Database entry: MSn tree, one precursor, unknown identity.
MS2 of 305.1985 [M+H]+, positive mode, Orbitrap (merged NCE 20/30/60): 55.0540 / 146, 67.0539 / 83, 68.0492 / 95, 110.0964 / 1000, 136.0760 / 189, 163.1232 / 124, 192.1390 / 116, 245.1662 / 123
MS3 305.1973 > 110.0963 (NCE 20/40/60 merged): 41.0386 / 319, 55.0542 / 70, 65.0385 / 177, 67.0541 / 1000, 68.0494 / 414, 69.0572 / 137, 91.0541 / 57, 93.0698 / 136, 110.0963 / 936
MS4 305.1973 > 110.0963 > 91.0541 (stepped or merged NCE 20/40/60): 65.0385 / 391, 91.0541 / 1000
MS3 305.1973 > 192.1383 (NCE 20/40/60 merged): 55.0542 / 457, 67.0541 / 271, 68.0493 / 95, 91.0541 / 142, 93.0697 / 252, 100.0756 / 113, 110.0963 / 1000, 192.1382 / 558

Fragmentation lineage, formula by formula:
C16H25N4O2+ -(C9H13N3O2)-> C7H12N+ -(H5N)-> C7H7+
C16H25N4O2+ -(C4H7N3O)-> C12H18NO+
Formula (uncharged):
C16H24N4O2
Annotated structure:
COCc1cn(C2CC3CCC(C2)N3C(=O)C2CCC2)nn1
